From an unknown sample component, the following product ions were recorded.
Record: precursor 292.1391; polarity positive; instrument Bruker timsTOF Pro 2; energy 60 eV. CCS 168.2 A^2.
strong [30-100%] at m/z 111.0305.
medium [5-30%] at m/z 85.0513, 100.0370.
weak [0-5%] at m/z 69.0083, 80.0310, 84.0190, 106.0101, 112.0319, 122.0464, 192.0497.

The [M+H]+ assignment implies a neutral mass of 292.1391 - 1.0073 = 291.1318 Da.
Mass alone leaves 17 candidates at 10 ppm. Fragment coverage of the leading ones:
C8H18ClN9O -1.6 ppm, 94%
C11H16F3N5O +3.9 ppm, 100%
C13H17N5O3 -4.5 ppm, 97%
C10H18FN5O4 -8.4 ppm, 95%
Second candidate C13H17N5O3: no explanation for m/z 80.0310. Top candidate C11H16F3N5O: C2H4F2N+.
Fragment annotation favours C11H16F3N5O, with a +3.9 ppm error and RDBE of 5.
Fragment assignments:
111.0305 C3H3N4O+, loss of C8H14F3N
100.0370 C2H5F3N+, loss of C9H12N4O
85.0513 C2H5N4+, loss of C9H12F3NO
80.0310 C2H4F2N+, loss of C9H13FN4O
69.0083 C2HN2O+, loss of C9H16F3N3
Product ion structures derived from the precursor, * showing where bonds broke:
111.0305 *C(=O)Nc1ncn(*)n1
100.0370 *NCC(F)(F)F
85.0513 *Nc1ncn(*)n1
69.0083 *CNC(=O)N*
In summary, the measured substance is O=C(NCC(F)(F)F)Nc1ncn(C2CCCCC2)n1, of composition C11H16F3N5O.
